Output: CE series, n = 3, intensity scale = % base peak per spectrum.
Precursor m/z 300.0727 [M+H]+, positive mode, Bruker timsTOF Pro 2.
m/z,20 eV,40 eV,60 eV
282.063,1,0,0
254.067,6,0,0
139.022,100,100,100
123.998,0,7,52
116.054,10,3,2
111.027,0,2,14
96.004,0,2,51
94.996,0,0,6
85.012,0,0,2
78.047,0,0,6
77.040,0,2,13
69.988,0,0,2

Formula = C13H17NO3S2
Smiles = CCc1ccc(C(=O)NC2(C(=O)O)CCSCC2)s1
